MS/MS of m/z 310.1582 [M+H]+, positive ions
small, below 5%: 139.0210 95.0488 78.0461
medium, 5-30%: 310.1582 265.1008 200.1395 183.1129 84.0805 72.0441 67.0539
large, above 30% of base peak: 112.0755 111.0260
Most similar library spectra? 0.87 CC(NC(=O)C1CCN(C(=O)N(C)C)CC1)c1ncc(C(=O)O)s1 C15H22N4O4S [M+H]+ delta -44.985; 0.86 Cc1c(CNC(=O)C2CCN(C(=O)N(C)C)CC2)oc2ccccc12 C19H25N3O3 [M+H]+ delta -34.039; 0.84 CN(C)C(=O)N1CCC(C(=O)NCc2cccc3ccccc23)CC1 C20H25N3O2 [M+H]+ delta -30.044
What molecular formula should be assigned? C15H23N3O2S
Precursor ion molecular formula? C15H24N3O2S+
Annotated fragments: 265.1008 C13H17N2O2S+, 200.1395 C9H18N3O2+, 183.1129 C9H15N2O2+, 112.0755 C6H10NO+, 111.0260 C6H7S+, 84.0805 C5H10N+, 72.0441 C3H6NO+, 67.0539 C5H7+
Structure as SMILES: Cc1ccc(CNC(=O)C2CCN(C(=O)N(C)C)CC2)s1
Which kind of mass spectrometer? Orbitrap ID-X
Which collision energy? NCE 20/30/60 merged
